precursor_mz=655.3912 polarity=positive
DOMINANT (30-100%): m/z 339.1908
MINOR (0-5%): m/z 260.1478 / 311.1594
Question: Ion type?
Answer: [2M+Na]+
Question: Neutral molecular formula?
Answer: C16H24N6O
Question: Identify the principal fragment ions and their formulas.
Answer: 339.1908 C16H24N6NaO+
Question: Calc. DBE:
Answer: 8
Question: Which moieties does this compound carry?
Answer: piperidine, pyrimidine
Question: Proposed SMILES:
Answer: CCOc1cc(N2CCCC(c3nncn3C(C)C)C2)ncn1
Question: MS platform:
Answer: Bruker timsTOF Pro 2
Question: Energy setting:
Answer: 40 eV
Question: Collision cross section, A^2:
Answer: 249.4
